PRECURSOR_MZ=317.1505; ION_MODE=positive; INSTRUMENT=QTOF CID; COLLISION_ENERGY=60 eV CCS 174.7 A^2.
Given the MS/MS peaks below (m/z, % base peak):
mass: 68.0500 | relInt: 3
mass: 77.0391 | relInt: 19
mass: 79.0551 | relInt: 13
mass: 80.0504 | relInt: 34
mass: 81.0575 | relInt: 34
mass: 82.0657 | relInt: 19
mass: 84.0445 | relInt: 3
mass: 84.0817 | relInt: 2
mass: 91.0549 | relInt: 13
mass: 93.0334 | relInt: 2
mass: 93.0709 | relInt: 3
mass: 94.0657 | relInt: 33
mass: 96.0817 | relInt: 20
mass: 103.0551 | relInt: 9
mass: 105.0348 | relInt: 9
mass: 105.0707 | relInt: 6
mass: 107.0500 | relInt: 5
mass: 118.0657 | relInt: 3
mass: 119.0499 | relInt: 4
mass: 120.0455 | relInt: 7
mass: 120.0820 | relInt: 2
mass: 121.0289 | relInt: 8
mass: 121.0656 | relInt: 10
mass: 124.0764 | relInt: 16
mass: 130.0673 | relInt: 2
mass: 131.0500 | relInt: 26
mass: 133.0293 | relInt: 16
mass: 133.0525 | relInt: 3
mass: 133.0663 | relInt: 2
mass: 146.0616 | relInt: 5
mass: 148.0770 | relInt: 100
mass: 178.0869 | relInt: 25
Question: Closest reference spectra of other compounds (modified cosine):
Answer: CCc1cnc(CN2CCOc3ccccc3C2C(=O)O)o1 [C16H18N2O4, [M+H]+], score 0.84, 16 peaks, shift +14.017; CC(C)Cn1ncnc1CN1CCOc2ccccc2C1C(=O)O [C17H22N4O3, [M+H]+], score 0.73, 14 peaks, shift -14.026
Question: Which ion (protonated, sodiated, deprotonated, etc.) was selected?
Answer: [M+H]+
Question: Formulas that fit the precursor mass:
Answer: C20H19F3 (-2.1 ppm), C17H20N2O4 (+2.9 ppm), C10H17FN8O3 (+7.8 ppm), C8H19F3N8S (+8.5 ppm); 46 CHNOPSFCl formulas within 10 ppm
Question: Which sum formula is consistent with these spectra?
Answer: C17H20N2O4
Question: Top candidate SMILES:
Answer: CC(C)c1cnc(CN2CCOc3ccccc3C2C(=O)O)o1
Question: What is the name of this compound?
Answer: 4-{[5-(propan-2-yl)-1,3-oxazol-2-yl]methyl}-2,3,4,5-tetrahydro-1,4-benzoxazepine-5-carboxylic acid
